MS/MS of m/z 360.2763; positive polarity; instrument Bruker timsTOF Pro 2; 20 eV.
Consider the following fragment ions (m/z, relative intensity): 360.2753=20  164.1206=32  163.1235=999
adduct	[M+H]+
candidate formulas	C20H33N5O (+1.4 ppm), C20H41NS2 (+2.7 ppm), C19H37NO5 (+5.2 ppm); 9 CHNOPSFCl formulas within 10 ppm
formula	C20H33N5O
precursor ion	C20H34N5O+
groups	amide, tertiary amine, pyridine, piperazine
name	N-cyclopropyl-2-[4-({6-[methyl(propan-2-yl)amino]pyridin-3-yl}methyl)piperazin-1-yl]propanamide
smiles	CC(C(=O)NC1CC1)N1CCN(Cc2ccc(N(C)C(C)C)nc2)CC1
